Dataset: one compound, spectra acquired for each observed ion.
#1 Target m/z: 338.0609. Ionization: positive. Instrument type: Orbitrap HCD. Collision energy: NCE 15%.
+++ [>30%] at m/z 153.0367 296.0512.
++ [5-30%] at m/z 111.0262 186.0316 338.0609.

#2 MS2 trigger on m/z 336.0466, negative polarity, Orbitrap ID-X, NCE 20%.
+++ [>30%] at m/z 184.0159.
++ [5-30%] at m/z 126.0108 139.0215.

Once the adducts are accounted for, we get 337.0536 from 338.0609 as [M+H]+; 337.0539 from 336.0466 as [M-H]-.
Formula	C16H16ClNO3S
Fragments	from the [M+H]+ precursor, 296.0512 C14H15ClNO2S+, 186.0316 C8H9ClNO2+, 153.0367 C8H9OS+, 111.0262 C6H7S+
Smiles	CC(=O)c1ccc(CCNC(=O)COc2ccc(Cl)cc2)s1
